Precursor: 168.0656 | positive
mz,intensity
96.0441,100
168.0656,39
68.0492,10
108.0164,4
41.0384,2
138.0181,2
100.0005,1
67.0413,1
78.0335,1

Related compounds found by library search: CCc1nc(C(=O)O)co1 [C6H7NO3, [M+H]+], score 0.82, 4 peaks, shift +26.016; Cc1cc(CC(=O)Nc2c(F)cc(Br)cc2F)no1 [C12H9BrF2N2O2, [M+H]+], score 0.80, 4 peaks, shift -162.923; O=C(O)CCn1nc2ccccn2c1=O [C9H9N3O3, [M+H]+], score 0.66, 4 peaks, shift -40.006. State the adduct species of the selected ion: [M+H]+. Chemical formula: C8H9NO3. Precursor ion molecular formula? C8H10NO3+. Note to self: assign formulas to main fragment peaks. 96.0441 C5H6NO+; 68.0492 C4H6N+. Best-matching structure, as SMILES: c1(OC(C)C(=O)O)cccnc1. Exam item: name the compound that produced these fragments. 2-(pyridin-3-yloxy)propanoic acid. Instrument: Orbitrap ID-X. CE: stepped or merged NCE 20/30/60.
